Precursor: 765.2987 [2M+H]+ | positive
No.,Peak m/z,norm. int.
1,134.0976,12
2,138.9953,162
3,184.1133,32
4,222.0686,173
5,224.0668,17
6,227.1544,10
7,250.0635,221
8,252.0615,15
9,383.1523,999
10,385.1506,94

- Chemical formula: C22H23ClN2O2
- What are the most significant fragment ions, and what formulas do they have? 383.1523 C22H24ClN2O2+, 250.0635 C13H13ClNO2+, 222.0686 C12H13ClNO+, 184.1133 C13H14N+, 138.9953 C7H4ClO+
- What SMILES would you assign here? c1cc(Cl)ccc1C(=O)N1CCC(C(=O)Nc2ccc3c(c2)CCC3)CC1
- Which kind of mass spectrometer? Bruker timsTOF Pro 2
- CE: stepped 20/40/60 eV
- CCS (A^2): 278.6
